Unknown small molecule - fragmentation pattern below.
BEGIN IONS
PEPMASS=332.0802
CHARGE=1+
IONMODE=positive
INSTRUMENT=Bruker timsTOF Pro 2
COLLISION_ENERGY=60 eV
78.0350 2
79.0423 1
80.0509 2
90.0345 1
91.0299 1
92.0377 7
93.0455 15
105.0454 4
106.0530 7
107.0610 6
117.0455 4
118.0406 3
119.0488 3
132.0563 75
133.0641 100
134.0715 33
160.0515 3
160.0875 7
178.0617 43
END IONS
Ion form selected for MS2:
[M+H]+
MolecularFormula:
C16H14ClN3O3
Assigned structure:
Cn1cnc2cc(C(=O)OCCOc3ccc(Cl)cc3)cnc21
